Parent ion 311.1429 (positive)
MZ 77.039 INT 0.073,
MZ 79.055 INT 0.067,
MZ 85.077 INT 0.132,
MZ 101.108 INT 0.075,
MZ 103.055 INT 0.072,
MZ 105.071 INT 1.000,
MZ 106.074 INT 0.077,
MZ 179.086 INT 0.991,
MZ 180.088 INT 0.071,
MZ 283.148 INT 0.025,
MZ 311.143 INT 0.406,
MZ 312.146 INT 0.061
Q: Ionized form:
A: [M+H]+
Q: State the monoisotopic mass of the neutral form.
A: 310.1351
Q: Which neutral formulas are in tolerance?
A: C15H22N2O3S (+1.6 ppm), C13H24F2N2S2 (+2.3 ppm), C11H21F2N4O2P (-4.5 ppm), C17H23ClO3 (+6.6 ppm); 37 CHNOPSFCl formulas within 10 ppm
Q: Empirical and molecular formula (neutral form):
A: C15H22N2O3S
Q: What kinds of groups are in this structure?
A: amide; sulfonamide; benzene ring; piperazine
Q: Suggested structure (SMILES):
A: Cc1cccc(CC(=O)N2CCN(S(C)(=O)=O)C(C)C2)c1
Q: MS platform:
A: Bruker timsTOF Pro 2
Q: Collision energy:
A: stepped 20/40/60 eV
Q: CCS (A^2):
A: 166.6
